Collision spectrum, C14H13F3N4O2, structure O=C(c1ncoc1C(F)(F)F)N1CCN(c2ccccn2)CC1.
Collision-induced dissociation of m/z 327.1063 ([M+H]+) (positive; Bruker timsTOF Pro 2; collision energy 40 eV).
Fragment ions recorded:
**MAJOR (>30%)** 121.0766 / 163.0122 [C5H2F3N2O+] / 163.9960 [C5HF3NO2+] / 207.0383 [C7H6F3N2O2+]
**MODERATE (5-30%)** 78.0346 / 147.0924 / 284.0648 [C12H9F3N3O2+] / 327.1069 [C14H14F3N4O2+]
CCS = 165.7
